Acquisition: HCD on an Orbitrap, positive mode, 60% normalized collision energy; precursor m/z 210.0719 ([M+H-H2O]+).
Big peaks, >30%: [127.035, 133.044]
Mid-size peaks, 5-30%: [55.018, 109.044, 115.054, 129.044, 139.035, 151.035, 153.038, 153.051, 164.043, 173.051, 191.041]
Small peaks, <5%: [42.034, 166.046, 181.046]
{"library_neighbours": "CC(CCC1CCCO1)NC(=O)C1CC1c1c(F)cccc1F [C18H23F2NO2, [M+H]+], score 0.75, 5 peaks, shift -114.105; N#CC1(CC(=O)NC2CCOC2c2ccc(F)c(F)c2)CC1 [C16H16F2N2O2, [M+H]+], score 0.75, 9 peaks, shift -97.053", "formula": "C11H11F2NO2", "fragments": "164.043 C10H6F2+, 151.035 C9H5F2+, 133.044 C9H6F+, 127.035 C7H5F2+, 55.018 C3H3O+", "groups": "carboxylic acid, secondary amine, benzene ring, pyrrolidine, aryl fluoride", "smiles": "N1CC(C(=O)O)C(c2ccc(F)cc2F)C1", "name": "(3S,4R)-4-(2,4-DIFLUOROPHENYL)PYRROLIDINE-3-CARBOXYLIC ACID"}
